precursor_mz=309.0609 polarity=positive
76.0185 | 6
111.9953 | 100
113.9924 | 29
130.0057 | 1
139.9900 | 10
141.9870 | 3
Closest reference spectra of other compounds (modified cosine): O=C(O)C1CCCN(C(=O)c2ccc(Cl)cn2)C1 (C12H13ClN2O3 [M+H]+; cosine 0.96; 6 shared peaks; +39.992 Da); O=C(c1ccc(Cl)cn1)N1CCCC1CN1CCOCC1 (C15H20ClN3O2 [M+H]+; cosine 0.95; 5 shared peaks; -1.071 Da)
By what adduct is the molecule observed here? [M+H]+
Formulas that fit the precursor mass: C15H11ClF2N2O (+2.7 ppm), C14H16Cl2F2O (-3.3 ppm), C9H13ClN4O6 (+4.1 ppm), C8H17ClO10 (+8.4 ppm); 74 CHNOPSFCl formulas within 10 ppm
Anyone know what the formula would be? C15H11ClF2N2O
Which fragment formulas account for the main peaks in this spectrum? 139.9900 C6H3ClNO+; 111.9953 C5H3ClN+; 76.0185 C5H2N+
Which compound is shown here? 1-(5-chloropyridine-2-carbonyl)-5,7-difluoro-1,2,3,4-tetrahydroquinoline
SMILES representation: O=C(c1ccc(Cl)cn1)N1CCCc2c(F)cc(F)cc21
Instrument: Bruker timsTOF Pro 2
CE: 40 eV
CCS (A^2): 165.0
